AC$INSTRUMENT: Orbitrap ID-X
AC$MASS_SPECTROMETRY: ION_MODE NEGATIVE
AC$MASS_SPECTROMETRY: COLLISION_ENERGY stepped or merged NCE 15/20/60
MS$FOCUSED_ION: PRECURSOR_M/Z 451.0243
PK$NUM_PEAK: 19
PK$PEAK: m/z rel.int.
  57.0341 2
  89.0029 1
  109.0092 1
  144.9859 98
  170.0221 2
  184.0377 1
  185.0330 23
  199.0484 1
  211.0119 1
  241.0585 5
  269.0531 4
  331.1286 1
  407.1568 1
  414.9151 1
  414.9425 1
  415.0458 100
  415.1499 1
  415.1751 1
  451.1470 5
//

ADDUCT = [M+Cl]-
FORMULA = C18H13ClF4N2O3
FRAGMENTS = 415.0458 C18H12ClF4N2O3-, 185.0330 C8H4F3N2-, 144.9859 C6H3ClFO-
RDBE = 11
GROUPS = amide, alcohol, nitrile, benzene ring, trifluoromethyl, aryl fluoride, aryl chloride
SMILES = CC(O)(COc1ccc(Cl)c(F)c1)C(=O)Nc1ccc(C#N)c(C(F)(F)F)c1
NAME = S-23
